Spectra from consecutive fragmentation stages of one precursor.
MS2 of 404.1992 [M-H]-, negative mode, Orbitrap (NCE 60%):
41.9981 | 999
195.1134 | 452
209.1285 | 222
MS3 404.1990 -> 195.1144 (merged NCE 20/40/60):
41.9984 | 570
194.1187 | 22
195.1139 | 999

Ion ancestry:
C21H27FN3O4- -(C11H12FNO2)-> C10H15N2O2-
{"formula": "C21H28FN3O4", "smiles": "CC1CC(C)CC2(C1)NC(=O)N(CC(=O)NC(C)C(O)c1ccc(F)cc1)C2=O"}
